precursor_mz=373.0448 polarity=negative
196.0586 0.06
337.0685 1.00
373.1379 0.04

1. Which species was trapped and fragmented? [M+Cl]-
2. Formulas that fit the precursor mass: C12H14ClF3N4O2 (-1.0 ppm), C15H18N2O3S2 (-1.4 ppm), C7H20ClFN6O2S2 (-2.3 ppm), C14H18Cl2F2N2O (-3.0 ppm), C15H21ClF2S2 (+3.8 ppm); 54 CHNOPSFCl formulas within 5 ppm
3. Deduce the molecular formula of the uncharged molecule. C15H18N2O3S2
4. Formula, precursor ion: C15H18ClN2O3S2-
5. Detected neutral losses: ClH (hydrogen chloride) to 337.0685
6. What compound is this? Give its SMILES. CC(C)NS(=O)(=O)c1ccc(NC(=O)Cc2cccs2)cc1
7. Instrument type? Orbitrap ID-X
8. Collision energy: 15% (normalized)
